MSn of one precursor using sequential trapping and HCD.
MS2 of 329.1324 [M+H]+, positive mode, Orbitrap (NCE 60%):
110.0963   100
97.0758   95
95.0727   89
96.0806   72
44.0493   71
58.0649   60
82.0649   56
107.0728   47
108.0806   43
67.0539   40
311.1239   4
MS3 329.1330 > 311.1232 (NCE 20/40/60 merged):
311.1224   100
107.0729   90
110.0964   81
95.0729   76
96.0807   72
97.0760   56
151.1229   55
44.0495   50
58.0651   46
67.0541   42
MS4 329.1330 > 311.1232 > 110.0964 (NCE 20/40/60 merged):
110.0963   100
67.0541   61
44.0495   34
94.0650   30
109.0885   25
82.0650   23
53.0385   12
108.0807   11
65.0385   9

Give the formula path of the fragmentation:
C15H22FN2O3S+ -(H2O)-> C15H20FN2O2S+ -(C8H8FNO2S)-> C7H12N+
{"formula": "C15H21FN2O3S", "smiles": "O=S(=O)(c1cccc(F)c1)N1CCN(CC(O)C2CC2)CC1"}
